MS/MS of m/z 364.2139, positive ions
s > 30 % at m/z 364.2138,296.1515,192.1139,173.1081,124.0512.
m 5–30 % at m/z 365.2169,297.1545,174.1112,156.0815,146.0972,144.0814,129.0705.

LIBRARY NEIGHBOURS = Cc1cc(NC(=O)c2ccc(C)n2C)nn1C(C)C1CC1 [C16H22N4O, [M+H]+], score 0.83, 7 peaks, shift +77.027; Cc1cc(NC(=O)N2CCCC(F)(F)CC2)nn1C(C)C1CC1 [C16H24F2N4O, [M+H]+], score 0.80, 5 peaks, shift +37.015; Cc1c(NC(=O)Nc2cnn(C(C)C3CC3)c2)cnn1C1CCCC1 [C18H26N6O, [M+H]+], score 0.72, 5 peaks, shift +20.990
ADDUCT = [M+H]+
NEUTRAL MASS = 363.2059
FORMULA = C21H25N5O
FRAGMENTS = 296.1515 C16H18N5O+; 192.1139 C10H14N3O+; 173.1081 C11H13N2+; 156.0815 C11H10N+; 146.0972 C10H12N+; 144.0814 C10H10N+; 129.0705 C10H9+; 124.0512 C5H6N3O+
SMILES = Cc1cc(NC(=O)N2CCc3c(CC#N)cccc3C2)nn1C(C)C1CC1
INSTRUMENT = Bruker timsTOF Pro 2
COLLISION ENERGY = stepped 20/40/60 eV
CCS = 195.4
